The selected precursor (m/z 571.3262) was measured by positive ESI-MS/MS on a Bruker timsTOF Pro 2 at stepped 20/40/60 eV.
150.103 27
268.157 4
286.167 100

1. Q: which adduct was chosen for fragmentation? [2M+H]+
2. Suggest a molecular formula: C15H19N5O
3. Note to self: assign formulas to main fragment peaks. 286.167 C15H20N5O+, 268.157 C15H18N5+, 150.103 C8H12N3+
4. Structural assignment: Cc1cncc(C(=O)NCCc2nnc3n2CCCC3)c1
